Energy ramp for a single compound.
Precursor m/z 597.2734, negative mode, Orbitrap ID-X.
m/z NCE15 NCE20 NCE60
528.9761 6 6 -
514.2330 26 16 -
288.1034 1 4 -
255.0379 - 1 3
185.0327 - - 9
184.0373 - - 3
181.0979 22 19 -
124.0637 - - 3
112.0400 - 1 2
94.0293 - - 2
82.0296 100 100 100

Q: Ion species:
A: [M-H]-
Q: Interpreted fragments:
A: 514.2330 C30H32N3O5-; 181.0979 C9H13N2O2-; 82.0296 C4H4NO-
Q: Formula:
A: C31H39FN4O7
Q: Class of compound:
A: Carboxylic acids and derivatives / Carboxylic acid derivatives
Q: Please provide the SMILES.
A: CCOC(=O)C=CC(CC1CCNC1=O)NC(=O)C(CC(=O)C(NC(=O)c1cc(C)on1)C(C)C)Cc1ccc(F)cc1
Q: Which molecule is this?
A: Rupintrivir
